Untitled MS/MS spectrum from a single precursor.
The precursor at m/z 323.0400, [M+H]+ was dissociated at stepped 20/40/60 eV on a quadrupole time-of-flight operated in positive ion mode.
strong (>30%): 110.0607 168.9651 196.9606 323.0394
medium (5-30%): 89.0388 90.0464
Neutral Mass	322.0317
Precursor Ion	C14H16BrN2O2+
Fragments	196.9606 C8H6BrO+, 168.9651 C7H6Br+, 110.0607 C6H8NO+
Formula	C14H15BrN2O2
Rdbe	8
Groups	amide, benzene ring, aryl bromide
Smiles	Cc1cc(Br)cc(C(=O)NCc2nc(C)c(C)o2)c1
